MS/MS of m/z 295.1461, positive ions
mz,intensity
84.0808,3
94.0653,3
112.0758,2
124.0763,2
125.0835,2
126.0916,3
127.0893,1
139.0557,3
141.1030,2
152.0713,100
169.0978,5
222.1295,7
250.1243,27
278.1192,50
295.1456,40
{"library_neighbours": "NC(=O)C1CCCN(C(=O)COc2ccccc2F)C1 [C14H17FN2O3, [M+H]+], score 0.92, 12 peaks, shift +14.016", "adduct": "[M+H]+", "formula": "C15H19FN2O3", "precursor_ion": "C15H20FN2O3+", "groups": "amide, benzene ring, piperidine, aryl fluoride", "smiles": "Cc1ccc(F)cc1OCC(=O)N1CCCC(C(N)=O)C1", "instrument": "Bruker timsTOF Pro 2", "collision_energy": "20 eV", "ccs": "167.3"}
